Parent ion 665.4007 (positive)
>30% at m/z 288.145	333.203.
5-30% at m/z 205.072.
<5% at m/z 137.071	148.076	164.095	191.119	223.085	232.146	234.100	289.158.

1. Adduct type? [2M+H]+
2. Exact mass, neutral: 332.1961
3. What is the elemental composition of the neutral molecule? C16H24N6O2
4. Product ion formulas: 333.203 C16H25N6O2+; 288.145 C14H18N5O2+; 205.072 C9H9N4O2+; 137.071 C7H9N2O+
5. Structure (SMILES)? Cc1c(C(=O)NCC(C2CC2)N(C)C)nnn1Cc1cc(C)no1
6. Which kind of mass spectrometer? Bruker timsTOF Pro 2
7. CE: 20/40/60 eV combined
8. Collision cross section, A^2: 250.9
